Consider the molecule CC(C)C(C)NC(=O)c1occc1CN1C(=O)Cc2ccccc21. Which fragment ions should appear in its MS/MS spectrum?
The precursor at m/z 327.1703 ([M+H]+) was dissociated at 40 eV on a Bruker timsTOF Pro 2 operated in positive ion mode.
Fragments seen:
DOMINANT (over 30%): 124.0398,212.0713
INTERMEDIATE (5 to 30%): 81.0335,96.0447,118.0655,146.0606,186.0917,240.0662
MINOR (up to 5%): 109.0286,184.0762,194.0610,194.1178
CCS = 179.7
